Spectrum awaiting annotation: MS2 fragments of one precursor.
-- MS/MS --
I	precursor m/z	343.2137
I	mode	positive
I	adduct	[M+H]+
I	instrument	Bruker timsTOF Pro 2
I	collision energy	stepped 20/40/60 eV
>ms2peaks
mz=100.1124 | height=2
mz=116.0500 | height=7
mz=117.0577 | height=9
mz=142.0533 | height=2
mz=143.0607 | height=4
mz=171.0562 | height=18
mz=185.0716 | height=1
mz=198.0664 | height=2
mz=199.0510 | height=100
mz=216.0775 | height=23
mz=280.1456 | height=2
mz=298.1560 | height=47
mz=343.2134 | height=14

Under [M+H]+, neutral M equals 343.2137 - 1.0073 = 342.2064 Da.
33 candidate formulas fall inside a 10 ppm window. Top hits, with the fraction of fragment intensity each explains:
C19H26N4O2 +2.5 ppm, 99%
C9H24F2N10O2 +3.6 ppm, 94%
C14H27ClN8 +5.0 ppm, 93%
Consensus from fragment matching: C19H26N4O2 (+2.5 ppm error, RDBE 9).
Peak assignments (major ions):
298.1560 C17H20N3O2+, loss of dimethylamine or ethylamine (C2H7N)
216.0775 C11H10N3O2+, loss of C8H17N
199.0510 C11H7N2O2+, loss of C8H20N2
171.0562 C10H7N2O+, loss of C9H20N2O
143.0607 C9H7N2+, loss of C10H20N2O2
Solution: N-[2-(dimethylamino)-2-ethylbutyl]-6-oxo-1,6-dihydro-[2,4'-bipyridine]-5-carboxamide (C19H26N4O2), SMILES CCC(CC)(CNC(=O)c1ccc(-c2ccncc2)[nH]c1=O)N(C)C.
